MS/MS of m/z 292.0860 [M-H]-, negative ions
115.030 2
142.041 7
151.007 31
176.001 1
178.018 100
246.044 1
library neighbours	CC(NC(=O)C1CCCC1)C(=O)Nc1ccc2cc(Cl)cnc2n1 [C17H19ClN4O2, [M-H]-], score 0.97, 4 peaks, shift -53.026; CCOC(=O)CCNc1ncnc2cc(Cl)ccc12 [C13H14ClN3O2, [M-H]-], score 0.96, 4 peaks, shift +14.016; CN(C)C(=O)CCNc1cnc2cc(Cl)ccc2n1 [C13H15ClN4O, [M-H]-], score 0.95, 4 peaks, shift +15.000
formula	C14H16ClN3O2
smiles	CCOC(=O)C(C)CNc1ncnc2cc(Cl)ccc12
instrument	Bruker timsTOF Pro 2
collision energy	40 eV
